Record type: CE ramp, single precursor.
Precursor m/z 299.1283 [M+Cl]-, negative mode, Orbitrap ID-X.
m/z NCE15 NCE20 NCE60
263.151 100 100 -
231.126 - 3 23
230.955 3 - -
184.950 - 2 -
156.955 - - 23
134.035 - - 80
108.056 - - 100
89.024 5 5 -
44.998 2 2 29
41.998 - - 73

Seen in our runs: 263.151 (C13H19N4O2-) tops the low-energy scan, 108.056 (C5H6N3-) tops the high-energy scan.
1. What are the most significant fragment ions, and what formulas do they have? 263.151 C13H19N4O2-; 231.126 C12H15N4O-; 134.035 C6H4N3O-; 108.056 C5H6N3-; 41.998 CNO-
2. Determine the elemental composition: C13H20N4O2
3. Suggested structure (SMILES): COC1(C)CCCN(C(=O)Nc2ccnnc2C)C1
4. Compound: 3-methoxy-3-methyl-N-(3-methylpyridazin-4-yl)piperidine-1-carboxamide
